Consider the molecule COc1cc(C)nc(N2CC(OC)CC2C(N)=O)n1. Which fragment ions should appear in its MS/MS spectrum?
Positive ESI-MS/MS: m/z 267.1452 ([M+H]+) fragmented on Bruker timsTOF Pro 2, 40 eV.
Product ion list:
strong (>30%): 190.098 107.061
medium (5-30%): 222.124 158.072 123.056
weak (<5%): 93.045 117.045 92.037
